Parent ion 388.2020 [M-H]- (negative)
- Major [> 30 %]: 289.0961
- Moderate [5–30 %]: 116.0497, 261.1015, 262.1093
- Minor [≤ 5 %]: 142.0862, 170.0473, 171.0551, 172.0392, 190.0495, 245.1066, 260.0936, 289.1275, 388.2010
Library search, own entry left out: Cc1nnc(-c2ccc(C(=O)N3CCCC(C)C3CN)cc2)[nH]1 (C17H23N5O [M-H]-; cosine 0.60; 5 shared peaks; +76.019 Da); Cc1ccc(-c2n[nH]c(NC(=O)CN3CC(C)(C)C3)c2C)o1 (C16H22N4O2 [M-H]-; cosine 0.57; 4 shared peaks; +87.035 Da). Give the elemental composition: C24H27N3O2. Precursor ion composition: C24H26N3O2-. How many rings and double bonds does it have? 13. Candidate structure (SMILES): Cc1cccc(C(=O)Nc2c(C(=O)N3CCC(C)CC3)[nH]c3ccc(C)cc23)c1. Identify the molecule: 3-methyl-N-[5-methyl-2-(4-methylpiperidine-1-carbonyl)-1H-indol-3-yl]benzamide. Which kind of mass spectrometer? Orbitrap ID-X. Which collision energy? NCE 45%.
